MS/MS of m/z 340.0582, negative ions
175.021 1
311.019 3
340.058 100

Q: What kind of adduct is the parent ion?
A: [M-H]-
Q: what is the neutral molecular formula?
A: C17H15N3OS2
Q: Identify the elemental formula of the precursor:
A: C17H14N3OS2-
Q: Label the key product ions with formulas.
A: 311.019 C15H9N3OS2-
Q: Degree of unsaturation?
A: 12
Q: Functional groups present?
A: amide, thioether, benzene ring, pyridine, thiazole
Q: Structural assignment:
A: c1cc(SCC)ccc1C(=O)Nc1nc(-c2cccnc2)cs1
Q: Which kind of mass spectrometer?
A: Orbitrap ID-X
Q: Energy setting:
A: NCE 20
